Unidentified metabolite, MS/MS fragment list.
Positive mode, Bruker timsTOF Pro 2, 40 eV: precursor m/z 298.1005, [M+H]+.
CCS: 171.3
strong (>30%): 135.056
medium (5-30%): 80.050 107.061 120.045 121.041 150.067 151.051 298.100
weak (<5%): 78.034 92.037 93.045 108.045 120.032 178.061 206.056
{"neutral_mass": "297.0925", "precursor_ion": "C13H14F2N3O3+", "formula": "C13H13F2N3O3", "smiles": "COc1cnccc1-c1noc(C2CCC(F)(F)CO2)n1"}
